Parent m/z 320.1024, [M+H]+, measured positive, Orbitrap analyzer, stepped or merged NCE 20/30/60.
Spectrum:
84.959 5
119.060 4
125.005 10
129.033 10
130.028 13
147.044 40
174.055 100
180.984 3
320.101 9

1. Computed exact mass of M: 319.0957
2. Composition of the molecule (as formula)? C18H13N3O3
3. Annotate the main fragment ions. 174.055 C10H8NO2+, 130.028 C8H4NO+, 129.033 C9H5O+, 119.060 C7H7N2+
4. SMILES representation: CC(C(=O)Nc1ccccc1C#N)N1C(=O)c2ccccc2C1=O
